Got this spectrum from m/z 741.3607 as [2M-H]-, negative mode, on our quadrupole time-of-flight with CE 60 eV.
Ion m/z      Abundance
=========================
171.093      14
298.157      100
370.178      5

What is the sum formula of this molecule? C20H25N3O4
Substructure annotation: carboxylic acid, amide, benzene ring, pyrazole
Proposed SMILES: O1CCC(N(CCC(=O)O)C(=O)c2cnn(Cc3ccccc3)c2C)CC1
Known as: 3-[1-(1-benzyl-5-methyl-1H-pyrazol-4-yl)-N-(oxan-4-yl)formamido]propanoic acid
